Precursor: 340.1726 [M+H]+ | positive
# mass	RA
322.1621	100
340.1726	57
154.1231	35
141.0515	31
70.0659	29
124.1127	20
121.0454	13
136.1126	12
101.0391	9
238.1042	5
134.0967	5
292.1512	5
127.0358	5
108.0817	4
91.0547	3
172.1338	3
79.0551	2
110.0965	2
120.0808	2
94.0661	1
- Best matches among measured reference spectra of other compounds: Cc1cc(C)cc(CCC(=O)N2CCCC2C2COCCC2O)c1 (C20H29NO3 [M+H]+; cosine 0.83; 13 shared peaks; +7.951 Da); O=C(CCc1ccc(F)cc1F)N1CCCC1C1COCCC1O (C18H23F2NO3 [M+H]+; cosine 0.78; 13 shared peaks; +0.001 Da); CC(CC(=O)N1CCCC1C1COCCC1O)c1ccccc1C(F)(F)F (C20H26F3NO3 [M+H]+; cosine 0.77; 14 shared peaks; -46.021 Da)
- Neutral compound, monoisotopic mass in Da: 339.1646
- Based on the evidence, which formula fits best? C18H23F2NO3
- Parent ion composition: C18H24F2NO3+
- Major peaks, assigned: 322.1621 C18H22F2NO2+, 154.1231 C9H16NO+, 141.0515 C8H7F2+, 136.1126 C9H14N+, 124.1127 C8H14N+, 121.0454 C8H6F+, 101.0391 C8H5+, 70.0659 C4H8N+
- Which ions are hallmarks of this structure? 70.0659 = pyrrolinium (proline/pyrrolidine immonium)
- Degree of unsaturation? 7
- Give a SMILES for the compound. O=C(CCc1cc(F)ccc1F)N1CCCC1C1COCCC1O
- Can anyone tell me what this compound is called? 3-(2,5-difluorophenyl)-1-[2-(4-hydroxyoxan-3-yl)pyrrolidin-1-yl]propan-1-one
- MS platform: Bruker timsTOF Pro 2
- Collision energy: 20/40/60 eV combined
- Collision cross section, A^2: 170.1
